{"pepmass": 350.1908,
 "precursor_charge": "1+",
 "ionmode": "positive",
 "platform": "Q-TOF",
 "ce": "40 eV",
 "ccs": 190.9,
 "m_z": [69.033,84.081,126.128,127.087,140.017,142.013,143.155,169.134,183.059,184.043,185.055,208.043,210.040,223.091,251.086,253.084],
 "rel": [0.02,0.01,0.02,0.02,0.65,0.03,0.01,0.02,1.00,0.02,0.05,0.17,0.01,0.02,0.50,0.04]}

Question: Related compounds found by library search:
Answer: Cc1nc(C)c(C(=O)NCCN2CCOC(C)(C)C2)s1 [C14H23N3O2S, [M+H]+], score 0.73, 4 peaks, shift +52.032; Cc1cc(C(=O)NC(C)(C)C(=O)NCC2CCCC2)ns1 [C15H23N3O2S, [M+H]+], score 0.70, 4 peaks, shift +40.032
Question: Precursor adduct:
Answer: [M+H]+
Question: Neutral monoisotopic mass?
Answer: 349.1824
Question: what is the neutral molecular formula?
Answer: C18H27N3O2S
Question: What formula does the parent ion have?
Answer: C18H28N3O2S+
Question: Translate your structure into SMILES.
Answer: Cc1cc(NC(=O)C2CC2)sc1C(=O)NCCN(C(C)C)C1CC1
Question: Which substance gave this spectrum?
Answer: 5-cyclopropaneamido-N-{2-[cyclopropyl(propan-2-yl)amino]ethyl}-3-methylthiophene-2-carboxamide
